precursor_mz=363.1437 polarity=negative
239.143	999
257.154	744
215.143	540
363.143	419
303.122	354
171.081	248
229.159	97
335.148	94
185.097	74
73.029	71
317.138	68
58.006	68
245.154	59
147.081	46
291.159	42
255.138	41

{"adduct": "[M-H]-", "formula": "C19H24O7", "fragments": "303.122 C17H19O5-; 257.154 C17H21O2-; 239.143 C17H19O-; 215.143 C15H19O-; 171.081 C12H11O-", "class": "Lipids and lipid-like molecules > Prenol lipids > Diterpenoids", "smiles": "C=C1CC23CC1CCC2C12OC(=O)C(C)(C(O)C(O)C1O)C2C3C(=O)O", "name": "Gibberellin A79", "instrument": "Orbitrap ID-X, MSn scans merged into one pseudo-MS2", "collision_energy": "NCE 20/30/40/60 merged"}
